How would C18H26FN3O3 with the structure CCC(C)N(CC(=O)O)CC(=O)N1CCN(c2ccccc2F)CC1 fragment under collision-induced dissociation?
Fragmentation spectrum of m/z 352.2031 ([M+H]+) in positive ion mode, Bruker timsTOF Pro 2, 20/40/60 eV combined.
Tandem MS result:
{"m_z": [88.040, 138.072, 144.102, 179.099, 181.114, 250.136, 296.141, 306.198, 352.204], "rel_int": [26.5, 27.3, 65.5, 22.1, 62.1, 24.3, 68.3, 12.0, 100.0], "label": ["C3H6NO2+", "C8H9FN+", "C7H14NO2+", "C10H12FN2+", "C10H14FN2+", "C13H17FN3O+", "C14H19FN3O3+", "C17H25FN3O+", "C18H27FN3O3+"]}
Ion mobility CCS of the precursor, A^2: 187.9
